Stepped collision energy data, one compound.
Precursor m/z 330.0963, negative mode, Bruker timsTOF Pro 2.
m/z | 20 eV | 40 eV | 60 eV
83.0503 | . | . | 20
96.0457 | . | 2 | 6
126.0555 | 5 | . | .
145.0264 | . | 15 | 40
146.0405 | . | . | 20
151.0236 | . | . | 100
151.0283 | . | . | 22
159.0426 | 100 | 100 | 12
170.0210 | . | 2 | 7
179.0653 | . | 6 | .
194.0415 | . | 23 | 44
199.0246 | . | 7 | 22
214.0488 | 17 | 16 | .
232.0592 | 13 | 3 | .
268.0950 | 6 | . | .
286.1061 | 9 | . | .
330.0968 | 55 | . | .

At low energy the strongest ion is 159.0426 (C8H6F3-), but at high energy 151.0236 (C8H3F2N-) outgrows it.
1. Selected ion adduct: [M-H]-
2. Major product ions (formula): 232.0592 C10H9F3NO2-, 214.0488 C10H7F3NO-, 159.0426 C8H6F3-, 151.0236 C8H3F2N-, 145.0264 C7H4F3-, 83.0503 C5H7O-
3. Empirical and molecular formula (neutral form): C15H16F3NO4
4. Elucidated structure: O=C(O)CN(Cc1ccc(C(F)(F)F)cc1)C(=O)C1CCOC1
5. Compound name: 2-[1-(oxolan-3-yl)-N-{[4-(trifluoromethyl)phenyl]methyl}formamido]acetic acid
